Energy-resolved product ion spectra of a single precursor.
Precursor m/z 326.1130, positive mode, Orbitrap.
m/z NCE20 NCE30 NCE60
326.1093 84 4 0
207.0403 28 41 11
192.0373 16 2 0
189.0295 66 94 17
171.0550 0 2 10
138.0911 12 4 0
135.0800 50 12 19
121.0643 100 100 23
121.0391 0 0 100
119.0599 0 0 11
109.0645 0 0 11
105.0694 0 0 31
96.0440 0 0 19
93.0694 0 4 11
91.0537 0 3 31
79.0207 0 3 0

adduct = [M+H]+
fragments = 189.0295 C9H5N2O3+, 138.0911 C8H12NO+, 121.0643 C8H9O+, 119.0599 C7H7N2+, 109.0645 C7H9O+, 105.0694 C8H9+, 93.0694 C7H9+, 91.0537 C7H7+
formula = C17H15N3O4
smiles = COc1ccccc1CNC(=O)c1c(O)nc2ccccn2c1=O
